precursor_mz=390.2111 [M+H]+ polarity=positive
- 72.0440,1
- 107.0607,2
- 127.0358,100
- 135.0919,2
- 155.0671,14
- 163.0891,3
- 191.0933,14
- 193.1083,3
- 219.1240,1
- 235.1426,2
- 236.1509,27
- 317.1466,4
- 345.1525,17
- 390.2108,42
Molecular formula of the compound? C20H25F2N5O. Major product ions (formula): 345.1525 C18H19F2N4O+; 236.1509 C11H18N5O+; 191.0933 C9H11N4O+; 155.0671 C9H9F2+; 127.0358 C7H5F2+. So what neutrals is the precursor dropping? C2H7N (dimethylamine or ethylamine) to 345.1525. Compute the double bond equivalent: 10. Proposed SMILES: CCC(c1ccc(F)cc1F)N1CCN(c2ccc(C(=O)N(C)C)nn2)CC1. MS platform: Bruker timsTOF Pro 2. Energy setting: 20/40/60 eV combined. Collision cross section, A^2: 199.6.
